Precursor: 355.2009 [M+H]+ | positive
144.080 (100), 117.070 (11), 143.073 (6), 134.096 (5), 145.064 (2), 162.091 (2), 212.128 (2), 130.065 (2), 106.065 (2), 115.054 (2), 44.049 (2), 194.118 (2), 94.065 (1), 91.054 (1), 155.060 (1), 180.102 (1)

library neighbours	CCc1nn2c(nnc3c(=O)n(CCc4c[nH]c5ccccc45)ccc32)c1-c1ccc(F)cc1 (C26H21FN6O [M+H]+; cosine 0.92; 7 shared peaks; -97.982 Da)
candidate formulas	C18H30ClF3O (-0.3 ppm), C21H26N2O3 (-2.0 ppm), C14H31FN4OS2 (+3.6 ppm), C16H29F3N2OS (-4.6 ppm); 22 CHNOPSFCl formulas within 5 ppm
formula	C21H26N2O3
precursor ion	C21H27N2O3+
fragments	144.080 C10H10N+, 143.073 C10H9N+, 134.096 C9H12N+, 117.070 C9H9+
np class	Alkaloids > Tryptophan alkaloids > Yohimbine-like alkaloids
smiles	COC(=O)C1C(O)CCC2CN3CCc4c([nH]c5ccccc45)C3CC21
reported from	Catharanthus roseus, Rauvolfia serpentina and others
instrument	Orbitrap ID-X
collision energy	NCE 60%
